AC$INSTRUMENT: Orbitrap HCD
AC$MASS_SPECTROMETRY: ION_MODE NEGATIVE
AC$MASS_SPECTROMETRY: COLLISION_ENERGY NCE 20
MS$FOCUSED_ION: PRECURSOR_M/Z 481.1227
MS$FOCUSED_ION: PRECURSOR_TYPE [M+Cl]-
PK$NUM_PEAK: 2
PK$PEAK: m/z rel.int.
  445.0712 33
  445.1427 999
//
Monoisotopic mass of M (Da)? 446.1521
Which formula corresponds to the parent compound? C22H24ClFN4O3
MS2 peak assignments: 445.1427 C22H23ClFN4O3-
Which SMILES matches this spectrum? COc1cc2ncnc(Nc3ccc(F)c(Cl)c3)c2cc1OCCCN1CCOCC1
What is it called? Gefitinib
